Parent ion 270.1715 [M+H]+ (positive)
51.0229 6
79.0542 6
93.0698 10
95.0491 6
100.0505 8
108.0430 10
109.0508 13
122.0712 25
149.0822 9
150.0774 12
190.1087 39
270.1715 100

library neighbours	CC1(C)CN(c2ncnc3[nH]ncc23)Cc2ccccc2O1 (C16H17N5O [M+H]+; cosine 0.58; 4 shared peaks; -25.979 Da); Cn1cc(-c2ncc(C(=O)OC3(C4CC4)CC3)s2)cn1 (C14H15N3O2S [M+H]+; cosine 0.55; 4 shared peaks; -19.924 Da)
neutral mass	269.1640
formula	C15H19N5
fragments	190.1087 C9H12N5+, 150.0774 C6H8N5+, 93.0698 C7H9+
smiles	C(Nc1cc2nncn2c(C)n1)C1CC2C=CC1CC2
instrument	Orbitrap ID-X, MSn scans merged into one pseudo-MS2
collision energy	NCE 20/40/60 merged
